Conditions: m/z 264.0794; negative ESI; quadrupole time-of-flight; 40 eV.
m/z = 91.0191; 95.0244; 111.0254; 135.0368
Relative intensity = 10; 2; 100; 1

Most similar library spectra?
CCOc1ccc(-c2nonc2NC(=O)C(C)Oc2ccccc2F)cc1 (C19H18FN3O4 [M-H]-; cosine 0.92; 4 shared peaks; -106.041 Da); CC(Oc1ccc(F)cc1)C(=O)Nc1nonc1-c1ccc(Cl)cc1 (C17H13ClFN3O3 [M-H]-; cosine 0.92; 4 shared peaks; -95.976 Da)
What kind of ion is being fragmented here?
[M-H]-
Neutral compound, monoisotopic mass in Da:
265.0863
State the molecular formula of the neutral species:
C12H12FN3O3
Determine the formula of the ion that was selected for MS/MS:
C12H11FN3O3-
Major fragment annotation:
111.0254 C6H4FO-; 91.0191 C6H3O-
What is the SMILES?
Cc1nonc1NC(=O)C(C)Oc1ccc(F)cc1
